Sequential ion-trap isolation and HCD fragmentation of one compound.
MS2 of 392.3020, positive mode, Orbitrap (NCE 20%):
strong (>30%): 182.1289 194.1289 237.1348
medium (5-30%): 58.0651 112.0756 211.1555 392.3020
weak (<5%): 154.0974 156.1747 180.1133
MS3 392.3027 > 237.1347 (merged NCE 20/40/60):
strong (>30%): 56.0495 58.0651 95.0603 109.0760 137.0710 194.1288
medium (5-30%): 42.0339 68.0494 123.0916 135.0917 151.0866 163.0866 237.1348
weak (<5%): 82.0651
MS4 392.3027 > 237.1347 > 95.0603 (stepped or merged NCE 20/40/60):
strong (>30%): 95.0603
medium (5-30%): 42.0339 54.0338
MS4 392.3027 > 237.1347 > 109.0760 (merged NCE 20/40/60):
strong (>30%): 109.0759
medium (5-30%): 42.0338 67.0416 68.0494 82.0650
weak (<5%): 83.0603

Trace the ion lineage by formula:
C21H38N5O2+ -(C10H21N)-> C11H17N4O2+ -(C6H10N2O2)-> C5H7N2+
C21H38N5O2+ -(C10H21N)-> C11H17N4O2+ -(C5H8N2O2)-> C6H9N2+
1. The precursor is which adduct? [M+H]+
2. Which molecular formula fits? C21H37N5O2
3. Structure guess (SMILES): CCC1(CC)CCC(NC(=O)NCC2OCCN(C)C2c2cnn(C)c2)CC1
